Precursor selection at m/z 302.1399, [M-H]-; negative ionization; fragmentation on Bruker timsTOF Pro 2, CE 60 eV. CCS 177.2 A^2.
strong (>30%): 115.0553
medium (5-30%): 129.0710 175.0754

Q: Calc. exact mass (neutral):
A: 303.1471
Q: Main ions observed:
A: 129.0710 C10H9-; 115.0553 C9H7-
Q: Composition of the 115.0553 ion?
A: C9H7-
Q: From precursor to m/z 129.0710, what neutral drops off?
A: C7H11NO4
Q: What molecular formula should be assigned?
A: C17H21NO4
Q: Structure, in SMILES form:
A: N1(C(=O)C2CC2c2ccccc2C)CCOC(CC(=O)O)C1
